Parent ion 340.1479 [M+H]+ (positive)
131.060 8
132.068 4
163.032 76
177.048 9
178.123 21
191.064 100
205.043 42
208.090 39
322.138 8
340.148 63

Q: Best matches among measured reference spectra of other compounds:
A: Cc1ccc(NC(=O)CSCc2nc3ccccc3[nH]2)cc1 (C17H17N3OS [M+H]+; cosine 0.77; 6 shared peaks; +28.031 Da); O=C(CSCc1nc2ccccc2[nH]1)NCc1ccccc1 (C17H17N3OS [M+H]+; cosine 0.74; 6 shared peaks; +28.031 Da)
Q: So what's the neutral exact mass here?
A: 339.1405
Q: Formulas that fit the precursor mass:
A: C19H21N3OS (+0.3 ppm), C11H17N9O4 (+0.8 ppm), C9H19F2N9OS (+1.4 ppm), C11H25N5O3S2 (+2.2 ppm), C17H26NO2PS (-4.6 ppm); 24 CHNOPSFCl formulas within 5 ppm
Q: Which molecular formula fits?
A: C19H21N3OS
Q: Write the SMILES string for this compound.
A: Cn1cc(-c2cccs2)nc1CCNC(=O)CCc1ccccc1
Q: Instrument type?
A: Orbitrap ID-X
Q: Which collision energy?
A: NCE 30
